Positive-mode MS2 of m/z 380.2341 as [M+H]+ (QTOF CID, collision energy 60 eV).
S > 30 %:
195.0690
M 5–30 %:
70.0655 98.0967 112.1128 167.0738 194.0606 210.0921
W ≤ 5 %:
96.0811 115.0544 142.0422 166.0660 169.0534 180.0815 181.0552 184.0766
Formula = C23H29N3O2
Fragments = 210.0921 C14H12NO+; 195.0690 C13H9NO+; 194.0606 C13H8NO+; 167.0738 C12H9N+; 70.0655 C4H8N+
Rdbe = 11
Smiles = COc1ccc2ccccc2c1-c1cc(CN2CCC(NC(C)C)CC2)on1
